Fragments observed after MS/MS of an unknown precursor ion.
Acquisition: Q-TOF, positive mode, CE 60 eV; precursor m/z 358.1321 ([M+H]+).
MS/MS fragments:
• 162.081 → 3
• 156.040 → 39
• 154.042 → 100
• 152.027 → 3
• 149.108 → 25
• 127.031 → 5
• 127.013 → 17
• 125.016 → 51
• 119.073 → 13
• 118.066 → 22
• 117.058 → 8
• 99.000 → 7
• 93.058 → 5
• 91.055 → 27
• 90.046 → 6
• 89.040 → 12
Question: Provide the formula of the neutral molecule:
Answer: C19H20ClN3O2
Question: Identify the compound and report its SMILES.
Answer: Cc1ccc(Cl)cc1NCC(=O)N1c2ccccc2NC(=O)C1(C)C
Question: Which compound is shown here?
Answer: 4-{2-[(5-chloro-2-methylphenyl)amino]acetyl}-3,3-dimethyl-1,2,3,4-tetrahydroquinoxalin-2-one
